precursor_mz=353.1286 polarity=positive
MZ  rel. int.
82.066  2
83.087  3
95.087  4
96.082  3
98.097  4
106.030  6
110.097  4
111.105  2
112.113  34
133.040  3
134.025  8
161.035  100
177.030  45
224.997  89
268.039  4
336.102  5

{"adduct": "[M+H]+", "neutral_mass": "352.1205", "candidate_formulas": "C15H26ClFN2S2 (+0.9 ppm), C9H19F3N4O7 (+2.1 ppm), C15H20N4O4S (+2.3 ppm), C22H21ClO2 (-4.8 ppm); 90 CHNOPSFCl formulas within 10 ppm", "formula": "C15H20N4O4S", "groups": "primary amine; sulfonamide; benzene ring; piperidine; pyrimidine", "smiles": "CC1CCCN(S(=O)(=O)c2ccc3[nH]c(=O)[nH]c(=O)c3c2)C1CN", "instrument": "Bruker timsTOF Pro 2", "collision_energy": "40 eV", "ccs": "200.2"}
